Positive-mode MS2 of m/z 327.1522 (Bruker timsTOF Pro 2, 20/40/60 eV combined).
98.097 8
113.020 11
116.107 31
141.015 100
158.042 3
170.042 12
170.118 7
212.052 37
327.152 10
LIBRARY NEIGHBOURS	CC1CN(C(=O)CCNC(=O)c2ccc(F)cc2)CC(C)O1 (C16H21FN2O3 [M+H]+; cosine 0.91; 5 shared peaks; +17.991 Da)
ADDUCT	[M+H]+
FORMULA	C16H20F2N2O3
SMILES	CC1CN(C(=O)CCNC(=O)c2ccc(F)cc2F)CC(C)O1
